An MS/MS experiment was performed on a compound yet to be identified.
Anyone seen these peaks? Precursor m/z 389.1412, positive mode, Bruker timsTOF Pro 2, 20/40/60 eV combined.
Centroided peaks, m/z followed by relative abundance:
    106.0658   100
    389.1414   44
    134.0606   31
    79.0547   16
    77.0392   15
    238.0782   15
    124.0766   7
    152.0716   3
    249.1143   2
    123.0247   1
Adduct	[M+H]+
Neutral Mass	388.1336
Precursor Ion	C22H18FN4O2+
Fragments	238.0782 C14H9FN3+, 79.0547 C6H7+
Formula	C22H17FN4O2
Rdbe	16
Groups	amide; benzene ring; pyridine; aryl fluoride
Smiles	Cc1ccc(-c2nc(-c3cccc(NC(=O)c4ccccc4F)c3)no2)nc1C
